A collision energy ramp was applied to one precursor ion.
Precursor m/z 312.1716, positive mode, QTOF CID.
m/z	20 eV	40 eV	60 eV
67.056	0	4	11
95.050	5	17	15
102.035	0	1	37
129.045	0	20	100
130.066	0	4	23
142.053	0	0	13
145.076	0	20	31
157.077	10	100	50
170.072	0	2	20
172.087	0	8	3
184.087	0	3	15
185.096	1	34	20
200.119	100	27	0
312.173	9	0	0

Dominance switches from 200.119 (C12H14N3+) to 129.045 (C8H5N2+) across the collision energy range.
ADDUCT: [M+H-H2O]+
FRAGMENTS: 200.119 C12H14N3+, 184.087 C11H10N3+, 170.072 C10H8N3+, 157.077 C10H9N2+, 145.076 C9H9N2+, 142.053 C9H6N2+, 129.045 C8H5N2+, 102.035 C7H4N+
FORMULA: C18H23N3O3
SMILES: C1(C2COCCN2Cc2cn3cccc(C(=O)OC)c3n2)CCC1
NAME: methyl 2-[(3-cyclobutylmorpholin-4-yl)methyl]imidazo[1,2-a]pyridine-8-carboxylate
